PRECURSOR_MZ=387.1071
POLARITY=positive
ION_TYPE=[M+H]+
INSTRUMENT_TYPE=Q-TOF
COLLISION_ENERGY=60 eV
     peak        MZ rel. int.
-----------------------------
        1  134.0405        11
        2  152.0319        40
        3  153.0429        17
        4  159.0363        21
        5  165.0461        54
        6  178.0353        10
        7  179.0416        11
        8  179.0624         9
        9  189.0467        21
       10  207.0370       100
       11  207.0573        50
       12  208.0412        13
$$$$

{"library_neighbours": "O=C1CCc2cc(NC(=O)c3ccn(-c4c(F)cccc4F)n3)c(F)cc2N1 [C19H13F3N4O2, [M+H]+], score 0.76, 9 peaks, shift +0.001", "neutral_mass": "386.0991", "formula": "C19H13F3N4O2", "groups": "amide, lactam, benzene ring, pyrazole, aryl fluoride", "name": "1-(2,4-difluorophenyl)-N-(7-fluoro-2-oxo-1,2,3,4-tetrahydroquinolin-6-yl)-1H-pyrazole-3-carboxamide", "smiles": "O=C1CCc2cc(NC(=O)c3ccn(-c4ccc(F)cc4F)n3)c(F)cc2N1"}
